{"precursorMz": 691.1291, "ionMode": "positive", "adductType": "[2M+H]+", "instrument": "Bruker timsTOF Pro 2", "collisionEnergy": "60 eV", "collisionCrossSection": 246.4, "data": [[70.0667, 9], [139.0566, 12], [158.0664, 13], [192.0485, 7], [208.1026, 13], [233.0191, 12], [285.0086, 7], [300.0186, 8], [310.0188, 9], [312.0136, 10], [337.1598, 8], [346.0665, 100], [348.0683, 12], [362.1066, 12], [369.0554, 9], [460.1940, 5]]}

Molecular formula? C16H15N3O2S2
Resolved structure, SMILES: CC1CN(C(=O)c2nc3cccnc3s2)CC(c2ccsc2)O1
